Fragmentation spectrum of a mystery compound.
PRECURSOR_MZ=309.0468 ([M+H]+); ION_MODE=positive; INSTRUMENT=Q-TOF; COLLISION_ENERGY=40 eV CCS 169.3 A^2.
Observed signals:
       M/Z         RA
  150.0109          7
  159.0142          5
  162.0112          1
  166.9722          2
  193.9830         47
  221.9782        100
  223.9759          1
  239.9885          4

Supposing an [M+H]+ ion, M works out to 309.0468 - 1.0073 = 308.0395 Da.
Taking C14H13ClN2O2S from the 87 candidates at 10 ppm (+2.9 ppm error, RDBE 9).
Working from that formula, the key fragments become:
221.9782 C10H5ClNOS+, loss of morpholine (C4H9NO)
193.9830 C9H5ClNS+, loss of C5H9NO2
159.0142 C9H5NS+, loss of C5H9ClNO2
The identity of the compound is O=C(c1csc(-c2cccc(Cl)c2)n1)N1CCOCC1, formula C14H13ClN2O2S.
